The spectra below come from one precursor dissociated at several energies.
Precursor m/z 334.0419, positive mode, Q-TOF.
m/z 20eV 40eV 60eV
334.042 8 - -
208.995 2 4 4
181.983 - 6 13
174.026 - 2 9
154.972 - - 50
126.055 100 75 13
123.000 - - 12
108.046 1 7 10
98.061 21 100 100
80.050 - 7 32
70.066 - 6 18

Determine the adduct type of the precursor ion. [M+H]+
What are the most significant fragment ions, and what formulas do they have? 98.061 C5H8NO+, 80.050 C5H6N+, 70.066 C4H8N+
From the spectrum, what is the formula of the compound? C15H12ClN3O2S
SMILES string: O=C1CC(c2nc(-c3sc4ccccc4c3Cl)no2)CCN1
